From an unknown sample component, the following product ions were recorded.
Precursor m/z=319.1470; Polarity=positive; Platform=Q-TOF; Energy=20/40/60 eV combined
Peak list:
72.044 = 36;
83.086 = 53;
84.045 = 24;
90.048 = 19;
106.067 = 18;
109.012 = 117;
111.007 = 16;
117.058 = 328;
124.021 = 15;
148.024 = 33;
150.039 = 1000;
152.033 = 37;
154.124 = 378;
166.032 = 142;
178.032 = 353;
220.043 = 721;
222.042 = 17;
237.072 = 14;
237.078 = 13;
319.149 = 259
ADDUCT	[M+H-H2O]+
NEUTRAL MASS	336.1508
PRECURSOR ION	C17H23N2O2S+
FRAGMENTS	220.043 C11H10NO2S+, 178.032 C9H8NOS+, 154.124 C9H16NO+, 150.039 C8H8NS+, 117.058 C8H7N+
FORMULA	C17H24N2O3S
RDBE	7
GROUPS	amide, lactam, alcohol, thioether, benzene ring
SMILES	C(NC(=O)CCN1C(=O)CSc2ccccc21)C(C)(O)C(C)C
